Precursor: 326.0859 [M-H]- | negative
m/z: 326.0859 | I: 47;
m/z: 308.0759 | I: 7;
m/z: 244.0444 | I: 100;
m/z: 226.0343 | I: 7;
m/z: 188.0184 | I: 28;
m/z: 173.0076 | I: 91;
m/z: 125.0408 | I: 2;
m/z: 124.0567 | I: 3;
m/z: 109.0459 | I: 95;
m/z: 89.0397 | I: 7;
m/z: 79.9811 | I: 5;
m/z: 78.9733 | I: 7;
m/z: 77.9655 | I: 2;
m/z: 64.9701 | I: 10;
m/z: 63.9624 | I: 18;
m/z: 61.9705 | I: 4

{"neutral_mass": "327.0941", "formula": "C15H18FNO4S", "fragments": "244.0444 C10H11FNO3S-, 188.0184 C7H7FNO2S-, 173.0076 C7H6FO2S-, 109.0459 C7H6F-, 63.9624 O2S-", "rdbe": "7", "smiles": "Cc1cc(F)ccc1S(=O)(=O)NCC(C)(O)Cc1ccco1", "instrument": "Orbitrap ID-X, MSn scans merged into one pseudo-MS2", "collision_energy": "stepped or merged NCE 20/30/40/60"}
